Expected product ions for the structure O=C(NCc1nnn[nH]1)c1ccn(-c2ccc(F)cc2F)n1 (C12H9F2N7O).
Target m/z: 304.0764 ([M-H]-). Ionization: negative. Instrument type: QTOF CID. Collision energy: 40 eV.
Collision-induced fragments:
Major (above 30% of base peak): 159.037
Moderate (5-30%): 128.031	179.042 [C9H5F2N2-]
Minor (below 5%): 139.030 [C9H3N2-]
